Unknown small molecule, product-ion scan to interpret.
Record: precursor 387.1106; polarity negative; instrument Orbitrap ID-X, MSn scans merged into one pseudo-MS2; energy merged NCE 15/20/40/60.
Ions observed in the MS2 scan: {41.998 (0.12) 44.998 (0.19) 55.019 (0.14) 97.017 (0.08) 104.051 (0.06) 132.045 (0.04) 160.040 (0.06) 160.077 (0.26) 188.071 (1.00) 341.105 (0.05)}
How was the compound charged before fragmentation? [M+HCOO]-
Calc. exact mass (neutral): 342.1135
Which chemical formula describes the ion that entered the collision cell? C20H20ClN2O4-
Which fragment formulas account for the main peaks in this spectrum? 341.105 C19H18ClN2O2-, 188.071 C11H10NO2-, 160.077 C10H10NO-, 132.045 C8H6NO-, 104.051 C7H6N-, 55.019 C3H3O-, 41.998 CNO-
Write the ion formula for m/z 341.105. C19H18ClN2O2-
Losses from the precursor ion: CH2O2 (formic acid from the adduct) to 341.105
What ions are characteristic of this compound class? 41.998 = cyanate
Q: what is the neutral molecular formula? C19H19ClN2O2
double_bond_equivalents: 11
Which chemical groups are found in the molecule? amide; lactam; benzene ring; aryl chloride
Putative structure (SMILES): Cc1c(Cl)cccc1N1CC(C(=O)NCc2ccccc2)CC1=O
Structure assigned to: N-benzyl-1-(3-chloro-2-methylphenyl)-5-oxopyrrolidine-3-carboxamide
